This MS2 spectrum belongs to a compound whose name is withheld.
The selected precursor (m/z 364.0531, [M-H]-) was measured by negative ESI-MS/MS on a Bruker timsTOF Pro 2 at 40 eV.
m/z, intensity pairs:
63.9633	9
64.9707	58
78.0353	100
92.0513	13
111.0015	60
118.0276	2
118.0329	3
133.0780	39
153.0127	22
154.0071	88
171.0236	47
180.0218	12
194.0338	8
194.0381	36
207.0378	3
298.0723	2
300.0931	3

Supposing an [M-H]- ion, M works out to 364.0531 + 1.0073 = 365.0604 Da.
Of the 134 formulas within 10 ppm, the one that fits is C16H16ClN3O3S (+0.8 ppm, RDBE 10).
Top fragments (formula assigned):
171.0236 C6H7N2O2S-, loss of C10H8ClNO
154.0071 C7H5ClNO-, loss of C9H10N2O2S
111.0015 C4H3N2S-, loss of C12H12ClNO3
78.0353 C5H4N-, loss of C11H11ClN2O3S
64.9707 HO2S-, loss of C16H14ClN3O
Annotation: O=C(c1cccc(Cl)c1)N1CC(S(=O)(=O)NCc2cccnc2)C1, C16H16ClN3O3S
